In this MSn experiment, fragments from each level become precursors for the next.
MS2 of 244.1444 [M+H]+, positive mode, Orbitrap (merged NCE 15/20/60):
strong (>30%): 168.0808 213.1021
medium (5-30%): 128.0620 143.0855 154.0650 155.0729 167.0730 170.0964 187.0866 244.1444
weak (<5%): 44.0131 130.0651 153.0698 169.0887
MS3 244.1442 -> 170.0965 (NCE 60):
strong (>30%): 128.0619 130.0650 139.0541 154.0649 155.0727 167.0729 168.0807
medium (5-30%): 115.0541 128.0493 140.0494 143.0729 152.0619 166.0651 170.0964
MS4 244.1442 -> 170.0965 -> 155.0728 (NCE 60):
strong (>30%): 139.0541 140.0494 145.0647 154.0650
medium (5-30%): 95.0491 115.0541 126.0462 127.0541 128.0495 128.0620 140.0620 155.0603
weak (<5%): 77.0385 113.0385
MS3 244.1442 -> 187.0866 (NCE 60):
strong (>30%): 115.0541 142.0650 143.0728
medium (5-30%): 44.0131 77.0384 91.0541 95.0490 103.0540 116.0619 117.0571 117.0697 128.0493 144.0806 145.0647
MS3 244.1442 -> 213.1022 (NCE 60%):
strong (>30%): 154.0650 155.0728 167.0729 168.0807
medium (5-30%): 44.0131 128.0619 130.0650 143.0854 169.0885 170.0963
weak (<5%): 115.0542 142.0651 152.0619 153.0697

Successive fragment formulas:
C14H18N3O+ -(C2H6N2O)-> C12H12N+ -(CH3)-> C11H9N+
C14H18N3O+ -(C3H7N)-> C11H11N2O+
C14H18N3O+ -(CH5N)-> C13H13N2O+
1. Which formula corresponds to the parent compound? C14H17N3O
2. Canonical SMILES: c1cc(C(N)=O)cc2c3c([nH]c12)CCC(NC)C3
3. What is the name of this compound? Frovatriptan
